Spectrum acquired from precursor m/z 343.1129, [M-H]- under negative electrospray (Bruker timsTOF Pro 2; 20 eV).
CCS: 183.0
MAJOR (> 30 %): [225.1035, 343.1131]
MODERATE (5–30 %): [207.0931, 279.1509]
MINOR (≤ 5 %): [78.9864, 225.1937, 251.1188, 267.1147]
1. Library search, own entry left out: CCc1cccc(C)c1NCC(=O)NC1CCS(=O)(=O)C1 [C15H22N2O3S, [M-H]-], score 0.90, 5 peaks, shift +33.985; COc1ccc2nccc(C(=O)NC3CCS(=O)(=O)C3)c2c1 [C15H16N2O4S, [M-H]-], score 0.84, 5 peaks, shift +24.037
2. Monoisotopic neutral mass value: 344.1195
3. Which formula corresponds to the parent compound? C18H20N2O3S
4. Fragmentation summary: 279.1509 C18H19N2O-; 225.1035 C14H13N2O-; 207.0931 C14H11N2-
5. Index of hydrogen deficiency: 10
6. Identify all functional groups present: amide, sulfone, aniline nitrogen, benzene ring
7. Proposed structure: O=C(CNc1ccccc1-c1ccccc1)NC1CCS(=O)(=O)C1
